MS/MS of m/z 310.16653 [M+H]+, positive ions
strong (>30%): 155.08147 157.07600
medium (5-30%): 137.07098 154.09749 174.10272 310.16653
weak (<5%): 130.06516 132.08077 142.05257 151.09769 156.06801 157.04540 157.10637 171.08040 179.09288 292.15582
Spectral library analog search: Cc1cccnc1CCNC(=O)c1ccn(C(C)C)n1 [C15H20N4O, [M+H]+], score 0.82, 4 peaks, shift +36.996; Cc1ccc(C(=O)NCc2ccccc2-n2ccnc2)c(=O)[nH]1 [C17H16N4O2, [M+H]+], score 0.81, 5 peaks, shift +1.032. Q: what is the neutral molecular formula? C17H19N5O. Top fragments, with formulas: 179.09288 C8H11N4O+; 174.10272 C10H12N3+; 157.07600 C10H9N2+; 154.09749 C7H12N3O+; 137.07098 C7H9N2O+. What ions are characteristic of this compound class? 130.06516 = indolylmethyl (quinolinium). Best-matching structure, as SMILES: Cc1[nH]c2ccccc2c1C=NNC(=O)c1cc(C(C)C)[nH]n1. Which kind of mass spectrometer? Orbitrap ID-X. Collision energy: NCE 30%.
